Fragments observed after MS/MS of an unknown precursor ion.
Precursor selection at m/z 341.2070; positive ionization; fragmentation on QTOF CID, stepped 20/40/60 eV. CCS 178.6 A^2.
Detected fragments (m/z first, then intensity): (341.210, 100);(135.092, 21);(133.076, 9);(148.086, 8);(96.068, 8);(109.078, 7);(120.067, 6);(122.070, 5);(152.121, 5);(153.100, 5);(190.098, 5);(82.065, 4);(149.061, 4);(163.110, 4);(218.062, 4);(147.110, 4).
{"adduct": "[M+H]+", "formula": "C18H24N6O", "groups": "amide; aniline nitrogen; piperidine; imidazole; pyrimidine", "smiles": "Cc1cn2c(n1)CCC(NC(=O)C1CCCN(c3ncccn3)C1)C2", "name": "N-{2-methyl-5H,6H,7H,8H-imidazo[1,2-a]pyridin-6-yl}-1-(pyrimidin-2-yl)piperidine-3-carboxamide"}
